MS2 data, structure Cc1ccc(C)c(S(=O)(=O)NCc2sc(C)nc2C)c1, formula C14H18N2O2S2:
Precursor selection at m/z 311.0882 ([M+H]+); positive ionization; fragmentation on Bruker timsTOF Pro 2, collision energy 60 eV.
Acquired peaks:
over 30%	141.049 [C6H9N2S+], 127.035, 126.038 [C6H8NS+], 100.022 [C4H6NS+]
5 to 30%	114.038 [C5H8NS+], 113.030 [C5H7NS+], 67.043, 85.012, 73.012, 70.996, 105.070 [C8H9+], 72.004, 84.004, 68.050, 86.007
up to 5%	77.039 [C6H5+], 79.055, 124.023 [C6H6NS+], 107.061, 103.055 [C8H7+]
